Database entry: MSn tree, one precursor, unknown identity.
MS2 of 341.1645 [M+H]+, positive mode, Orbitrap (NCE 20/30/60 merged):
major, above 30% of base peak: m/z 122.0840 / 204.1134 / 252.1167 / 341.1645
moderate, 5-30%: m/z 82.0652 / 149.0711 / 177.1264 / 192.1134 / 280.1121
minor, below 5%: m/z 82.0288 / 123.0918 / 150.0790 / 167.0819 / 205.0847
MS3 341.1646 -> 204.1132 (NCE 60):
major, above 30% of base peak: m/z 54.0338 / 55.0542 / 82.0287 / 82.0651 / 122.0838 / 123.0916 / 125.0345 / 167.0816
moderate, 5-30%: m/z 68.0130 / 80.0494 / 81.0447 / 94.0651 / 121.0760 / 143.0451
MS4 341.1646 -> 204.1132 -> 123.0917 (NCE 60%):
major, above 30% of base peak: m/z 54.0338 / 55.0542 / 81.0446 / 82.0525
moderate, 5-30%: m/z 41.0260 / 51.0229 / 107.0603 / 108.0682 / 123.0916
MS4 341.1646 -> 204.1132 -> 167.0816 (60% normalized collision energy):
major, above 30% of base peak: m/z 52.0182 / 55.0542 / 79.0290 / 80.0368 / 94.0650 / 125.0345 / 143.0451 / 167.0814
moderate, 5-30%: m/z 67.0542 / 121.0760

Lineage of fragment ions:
C15H25N4O3S+ -(C4H11NO2S)-> C11H14N3O+ -(C4H3NO)-> C7H11N2+
Q: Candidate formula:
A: C15H24N4O3S
Q: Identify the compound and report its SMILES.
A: CON(C)C(=O)C(CCSC)NC(=O)c1cnc2n1CCCC2
